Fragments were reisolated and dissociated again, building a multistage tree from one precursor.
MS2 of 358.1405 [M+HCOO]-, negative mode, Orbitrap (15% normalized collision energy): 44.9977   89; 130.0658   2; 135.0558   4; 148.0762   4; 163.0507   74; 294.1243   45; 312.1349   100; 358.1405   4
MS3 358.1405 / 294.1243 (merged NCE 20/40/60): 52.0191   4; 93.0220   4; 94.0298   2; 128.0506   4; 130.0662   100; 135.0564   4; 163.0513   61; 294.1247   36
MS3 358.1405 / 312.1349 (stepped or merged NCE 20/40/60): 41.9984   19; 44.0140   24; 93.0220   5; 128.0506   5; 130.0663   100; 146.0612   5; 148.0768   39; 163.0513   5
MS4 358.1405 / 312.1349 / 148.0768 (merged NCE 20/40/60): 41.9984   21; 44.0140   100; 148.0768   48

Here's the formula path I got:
C18H20N3O5-, minus CH4O3 gives C17H16N3O2-
C18H20N3O5-, minus CH2O2 gives C17H18N3O3-, minus C8H8N2O2 gives C9H10NO-
FORMULA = C17H19N3O3
SMILES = c1c(CNC(=O)NC2c3ccccc3CC2O)ccnc1OC
